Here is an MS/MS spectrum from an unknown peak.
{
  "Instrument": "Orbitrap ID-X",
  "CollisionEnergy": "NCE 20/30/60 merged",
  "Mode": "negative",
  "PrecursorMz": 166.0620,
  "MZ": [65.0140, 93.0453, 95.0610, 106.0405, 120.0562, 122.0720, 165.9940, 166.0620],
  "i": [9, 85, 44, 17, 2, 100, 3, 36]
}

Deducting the [M-H]- adduct from the precursor gives 166.0620 + 1.0073 = 167.0693 Da.
There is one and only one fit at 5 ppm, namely C7H9N3O2 (error -1.2 ppm, RDBE 5).
Working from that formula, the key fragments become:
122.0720 C6H8N3-, loss of carbon dioxide (CO2)
106.0405 C5H4N3-, loss of acetic acid (C2H4O2)
95.0610 C5H7N2-, loss of C2HNO2
93.0453 C5H5N2-, loss of C2H3NO2
Fragment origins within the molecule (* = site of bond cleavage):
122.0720 *CNc1cc(C)ncn1
106.0405 *Nc1cc(C)ncn1
95.0610 *c1cc(C)ncn1
93.0453 *c1cc(C)ncn1
This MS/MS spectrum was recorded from n1cnc(C)cc1NCC(=O)O, which has the formula C7H9N3O2.
